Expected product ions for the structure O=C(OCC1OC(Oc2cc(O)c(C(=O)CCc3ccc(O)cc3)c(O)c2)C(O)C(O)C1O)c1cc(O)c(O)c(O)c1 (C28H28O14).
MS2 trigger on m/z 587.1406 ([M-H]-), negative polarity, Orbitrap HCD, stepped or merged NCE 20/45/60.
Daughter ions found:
81.0343	12	C5H5O-
83.0137	5	C4H3O2-
119.0501	19	C8H7O-
123.0087	7	C6H3O3-
123.0450	40	C7H7O2-
124.0167	9	C6H4O3-
125.0242	86	C6H5O3-
151.0034	7	C7H3O4-
167.0348	100	C8H7O4-
169.0140	70	C7H5O5-
179.0350	9	C9H7O4-
191.0349	10	C10H7O4-
211.0243	14	C9H7O6-
273.0758	62	C15H13O5-
313.0552	33	C13H13O9-
587.1393	10	C28H27O14-
